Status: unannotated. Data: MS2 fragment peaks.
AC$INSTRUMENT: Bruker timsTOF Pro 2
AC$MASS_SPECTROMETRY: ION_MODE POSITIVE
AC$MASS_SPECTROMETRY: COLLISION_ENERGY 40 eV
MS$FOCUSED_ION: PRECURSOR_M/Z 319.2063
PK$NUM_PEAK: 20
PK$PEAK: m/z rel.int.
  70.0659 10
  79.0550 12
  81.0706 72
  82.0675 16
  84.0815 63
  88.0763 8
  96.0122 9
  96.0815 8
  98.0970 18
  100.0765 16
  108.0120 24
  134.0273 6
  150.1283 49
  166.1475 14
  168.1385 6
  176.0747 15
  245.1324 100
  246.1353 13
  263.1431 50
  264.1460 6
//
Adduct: [M+H]+
Formula: C15H30N2O3S
Name: N-(2-{[(2,2,5,5-tetramethyloxolan-3-yl)amino]methyl}cyclopentyl)methanesulfonamide
Smiles: CC1(C)CC(NCC2CCCC2NS(C)(=O)=O)C(C)(C)O1
